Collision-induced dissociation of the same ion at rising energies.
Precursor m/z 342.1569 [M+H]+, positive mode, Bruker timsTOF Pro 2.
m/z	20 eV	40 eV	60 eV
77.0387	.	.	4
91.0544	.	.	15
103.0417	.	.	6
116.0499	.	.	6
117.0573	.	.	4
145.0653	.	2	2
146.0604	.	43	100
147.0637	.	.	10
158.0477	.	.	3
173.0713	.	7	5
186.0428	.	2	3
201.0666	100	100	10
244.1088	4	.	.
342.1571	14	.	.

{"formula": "C17H19N5O3", "smiles": "CCc1noc(CN(C)C(=O)c2cc(-c3ccc(OC)cc3)n[nH]2)n1"}
